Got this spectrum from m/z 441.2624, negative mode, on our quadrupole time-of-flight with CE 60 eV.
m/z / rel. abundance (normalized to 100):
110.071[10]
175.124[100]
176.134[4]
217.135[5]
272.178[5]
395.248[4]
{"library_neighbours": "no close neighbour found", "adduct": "[M+HCOO]-", "neutral_mass": "396.2638", "candidate_formulas": "C22H32N6O (+1.1 ppm), C22H40N2S2 (+2.3 ppm), C14H36N8O3S (+2.7 ppm); 37 CHNOPSFCl formulas within 10 ppm", "formula": "C22H32N6O", "precursor_ion": "C23H33N6O3-", "fragments": "217.135 C13H17N2O-; 175.124 C11H15N2-; 110.071 C5H8N3-", "smiles": "CC1CCCN(c2cc(C(=O)NC3CCCN(c4cc(C)nn4C)C3)ccn2)C1"}
